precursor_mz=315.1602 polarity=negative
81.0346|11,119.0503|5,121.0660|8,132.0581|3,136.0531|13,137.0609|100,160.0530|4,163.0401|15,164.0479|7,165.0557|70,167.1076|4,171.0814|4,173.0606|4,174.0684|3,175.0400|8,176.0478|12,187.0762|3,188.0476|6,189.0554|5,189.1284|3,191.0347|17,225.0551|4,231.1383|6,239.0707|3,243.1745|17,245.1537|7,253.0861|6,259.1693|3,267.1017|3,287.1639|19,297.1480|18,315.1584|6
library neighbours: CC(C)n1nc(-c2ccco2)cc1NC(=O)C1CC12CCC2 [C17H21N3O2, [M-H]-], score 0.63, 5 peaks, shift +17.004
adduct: [M-H]-
neutral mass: 316.1675
formula: C19H24O4
neutral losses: CO (carbon monoxide) to 287.1639
rdbe: 8
class: Organic oxygen compounds > Organooxygen compounds > Carbonyl compounds
smiles: CCC(C)C=C(C)C=CC(=O)Cc1cc(O)c(C)c(O)c1C=O
name: 6-[(3E,5E,7S)-5,7-dimethyl-2-oxonona-3,5-dienyl]-2,4-dihydroxy-3-methylbenzaldehyde
reported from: Penicillium sclerotiorum, Aspergillus nidulans
instrument: Orbitrap ID-X
collision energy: 45% (normalized)
